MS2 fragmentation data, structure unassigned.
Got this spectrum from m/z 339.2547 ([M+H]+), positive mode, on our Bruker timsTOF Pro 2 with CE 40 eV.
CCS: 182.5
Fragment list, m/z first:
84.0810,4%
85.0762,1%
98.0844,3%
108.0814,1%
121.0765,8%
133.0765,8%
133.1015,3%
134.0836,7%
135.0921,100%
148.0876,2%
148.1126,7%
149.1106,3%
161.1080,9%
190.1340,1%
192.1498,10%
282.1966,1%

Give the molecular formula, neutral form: C21H30N4. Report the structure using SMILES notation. Cc1ccc(C(C)NCc2ccc(N3CCN(C)CC3)nc2)c(C)c1.
